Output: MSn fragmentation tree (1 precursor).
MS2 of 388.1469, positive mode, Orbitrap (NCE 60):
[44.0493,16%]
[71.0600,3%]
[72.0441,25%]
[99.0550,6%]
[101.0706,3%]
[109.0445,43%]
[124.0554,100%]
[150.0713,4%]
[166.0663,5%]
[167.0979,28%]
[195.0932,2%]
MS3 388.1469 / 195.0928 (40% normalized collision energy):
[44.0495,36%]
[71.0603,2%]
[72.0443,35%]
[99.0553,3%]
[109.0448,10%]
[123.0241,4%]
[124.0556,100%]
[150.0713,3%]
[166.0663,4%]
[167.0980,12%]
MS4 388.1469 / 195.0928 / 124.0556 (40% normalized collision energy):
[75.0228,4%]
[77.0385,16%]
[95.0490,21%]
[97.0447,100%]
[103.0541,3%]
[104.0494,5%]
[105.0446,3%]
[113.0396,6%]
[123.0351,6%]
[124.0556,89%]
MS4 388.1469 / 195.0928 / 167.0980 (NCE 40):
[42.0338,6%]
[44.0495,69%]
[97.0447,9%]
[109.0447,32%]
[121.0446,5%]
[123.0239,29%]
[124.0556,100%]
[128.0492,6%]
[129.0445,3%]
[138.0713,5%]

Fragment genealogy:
C20H20F2N3O3+, minus C10H8FNO2 gives C10H12FN2O+, minus C3H5NO gives C7H7FN+
C20H20F2N3O3+, minus C10H8FNO2 gives C10H12FN2O+, minus CO gives C9H12FN2+
How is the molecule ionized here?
[M+H]+
Which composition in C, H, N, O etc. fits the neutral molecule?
C20H19F2N3O3
Give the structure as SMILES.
O=C(Cc1cccc(F)c1)NCC(=O)N1CCNC(=O)C1c1ccccc1F
